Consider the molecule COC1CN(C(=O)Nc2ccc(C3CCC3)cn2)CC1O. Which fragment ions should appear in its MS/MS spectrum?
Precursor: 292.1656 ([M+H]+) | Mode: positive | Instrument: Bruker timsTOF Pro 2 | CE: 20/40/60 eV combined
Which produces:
Dominant [>30%]: 104.050, 118.087, 147.056, 175.087, 292.166
Intermediate [5-30%]: 68.050, 78.034, 86.060
Collision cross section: 174.2
